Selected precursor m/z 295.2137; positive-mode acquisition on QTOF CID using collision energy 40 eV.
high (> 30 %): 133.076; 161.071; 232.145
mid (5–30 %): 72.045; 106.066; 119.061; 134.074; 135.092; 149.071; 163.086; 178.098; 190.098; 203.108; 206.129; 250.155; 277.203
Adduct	[M+H]+
Formula	C15H26N4O2
Precursor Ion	C15H27N4O2+
Fragments	232.145 C13H18N3O+; 161.071 C9H9N2O+; 133.076 C8H9N2+
Rdbe	5
Smiles	CCC(O)CN1CCCC(c2n[nH]cc2C(=O)N(C)C)C1
